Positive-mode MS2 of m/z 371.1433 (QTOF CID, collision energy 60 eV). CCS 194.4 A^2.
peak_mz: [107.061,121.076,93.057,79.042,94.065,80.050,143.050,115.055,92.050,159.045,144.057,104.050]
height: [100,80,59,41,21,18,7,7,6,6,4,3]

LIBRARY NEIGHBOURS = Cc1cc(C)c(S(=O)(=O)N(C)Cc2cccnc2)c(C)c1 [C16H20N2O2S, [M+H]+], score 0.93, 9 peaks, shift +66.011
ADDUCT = [M+H]+
NEUTRAL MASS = 370.1351
FORMULA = C20H22N2O3S
FRAGMENTS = 121.076 C7H9N2+; 107.061 C6H7N2+; 94.065 C6H8N+; 93.057 C6H7N+; 79.042 C5H5N+
SMILES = CC(C)Oc1ccc(S(=O)(=O)N(C)Cc2cccnc2)c2ccccc12
